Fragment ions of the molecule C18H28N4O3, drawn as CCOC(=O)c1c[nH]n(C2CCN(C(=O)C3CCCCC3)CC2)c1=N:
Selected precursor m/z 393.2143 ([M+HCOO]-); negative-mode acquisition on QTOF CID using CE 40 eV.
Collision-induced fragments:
(108.0209 | 44) C4H2N3O-
(126.0929 | 13) C7H12NO-
(154.0624 | 100) C6H8N3O2-
(155.0617 | 2)
(174.0646 | 3)
(220.1088 | 7) C11H14N3O2-
(347.2058 | 3) C18H27N4O3-
CCS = 207.8
